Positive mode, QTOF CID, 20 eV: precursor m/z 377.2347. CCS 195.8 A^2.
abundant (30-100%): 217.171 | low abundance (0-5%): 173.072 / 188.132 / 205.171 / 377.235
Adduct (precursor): [M+H]+. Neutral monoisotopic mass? 376.2263. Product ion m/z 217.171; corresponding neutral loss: C9H8N2O. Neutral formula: C23H28N4O. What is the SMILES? CCC1CN(CCc2nc3ccccc3c(=O)[nH]2)CCN1Cc1ccccc1.
